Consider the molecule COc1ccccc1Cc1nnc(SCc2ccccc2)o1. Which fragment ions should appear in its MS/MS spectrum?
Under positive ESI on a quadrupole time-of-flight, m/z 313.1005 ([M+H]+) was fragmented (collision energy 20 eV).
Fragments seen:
91.0548, 100 = C7H7+
121.0656, 14 = C8H9O+
211.1118, 6
313.1010, 42 = C17H17N2O2S+
CCS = 173.7
